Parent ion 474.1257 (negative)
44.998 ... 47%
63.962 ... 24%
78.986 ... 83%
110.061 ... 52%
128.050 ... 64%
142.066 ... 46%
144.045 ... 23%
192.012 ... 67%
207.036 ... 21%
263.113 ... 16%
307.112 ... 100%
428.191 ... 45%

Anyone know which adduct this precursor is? [M-H]-. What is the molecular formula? C23H26ClN3O4S. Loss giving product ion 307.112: C8H6ClNO. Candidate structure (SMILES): CCN(CC)C(=O)Cn1cc(S(=O)(=O)CC(=O)NCc2ccccc2Cl)c2ccccc21. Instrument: Orbitrap ID-X, MSn scans merged into one pseudo-MS2. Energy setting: stepped or merged NCE 15/20/30/40/60.
